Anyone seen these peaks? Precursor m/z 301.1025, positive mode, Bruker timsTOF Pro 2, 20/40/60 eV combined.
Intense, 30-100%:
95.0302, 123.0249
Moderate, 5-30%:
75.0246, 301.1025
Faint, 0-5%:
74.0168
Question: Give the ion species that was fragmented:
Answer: [M+H]+
Question: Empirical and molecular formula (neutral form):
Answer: C13H17FN2O3S
Question: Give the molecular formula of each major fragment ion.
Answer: 123.0249 C7H4FO+; 95.0302 C6H4F+
Question: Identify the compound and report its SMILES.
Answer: CCNS(=O)(=O)C1CCN(C(=O)c2ccc(F)cc2)C1
Question: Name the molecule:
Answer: N-ethyl-1-(4-fluorobenzoyl)pyrrolidine-3-sulfonamide
